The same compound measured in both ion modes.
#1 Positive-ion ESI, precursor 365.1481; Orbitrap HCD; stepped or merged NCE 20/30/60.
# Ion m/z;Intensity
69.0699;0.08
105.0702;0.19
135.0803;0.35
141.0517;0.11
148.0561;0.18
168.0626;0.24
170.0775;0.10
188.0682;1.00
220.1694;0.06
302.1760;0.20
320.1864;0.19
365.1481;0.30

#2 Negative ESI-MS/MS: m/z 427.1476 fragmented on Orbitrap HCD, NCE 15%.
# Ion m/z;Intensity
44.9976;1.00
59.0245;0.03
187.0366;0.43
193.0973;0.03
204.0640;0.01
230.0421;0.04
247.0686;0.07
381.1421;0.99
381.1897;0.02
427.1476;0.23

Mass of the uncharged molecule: 382.1514 from 365.1481 as [M+H-H2O]+; 382.1494 from 427.1476 as [M+HCOO]-.
formula	C19H21F3N2O3
fragments	from the [M+HCOO]- precursor, 381.1421 C19H20F3N2O3-
smiles	COc1ccc(CCNC(=O)NCC(O)c2ccc(C(F)(F)F)cc2)cc1
